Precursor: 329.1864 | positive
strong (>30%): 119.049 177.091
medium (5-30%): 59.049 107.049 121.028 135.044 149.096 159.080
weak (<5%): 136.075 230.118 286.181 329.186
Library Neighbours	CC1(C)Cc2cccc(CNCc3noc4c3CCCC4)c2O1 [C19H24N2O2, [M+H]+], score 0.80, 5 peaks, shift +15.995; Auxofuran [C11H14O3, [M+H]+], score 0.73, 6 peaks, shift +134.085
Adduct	[M+H]+
Neutral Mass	328.1787
Candidate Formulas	C19H24N2O3 (+1.3 ppm), C14H27F3N2OS (-1.5 ppm), C16H25FN2O4 (-2.2 ppm), C9H25FN8O2S (-4.3 ppm); 19 CHNOPSFCl formulas within 5 ppm
Formula	C19H24N2O3
Fragments	177.091 C11H13O2+, 135.044 C8H7O2+, 121.028 C7H5O2+, 119.049 C8H7O+, 107.049 C7H7O+
Groups	amide; benzene ring
Smiles	CCCCOc1ccccc1C(=O)Nc1onc2c1CC(C)CC2
Instrument	Orbitrap ID-X
Collision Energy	NCE 30
